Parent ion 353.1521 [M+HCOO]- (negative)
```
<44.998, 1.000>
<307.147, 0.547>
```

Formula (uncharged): C16H21FN2O3. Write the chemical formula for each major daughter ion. 307.147 C16H20FN2O3-. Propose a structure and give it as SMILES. C1(O)CCCCN(CC(=O)NCc2ccc(C)c(F)c2)C1=O. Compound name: N-[(3-fluoro-4-methylphenyl)methyl]-2-(3-hydroxy-2-oxoazepan-1-yl)acetamide. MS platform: Orbitrap ID-X. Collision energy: NCE 15.
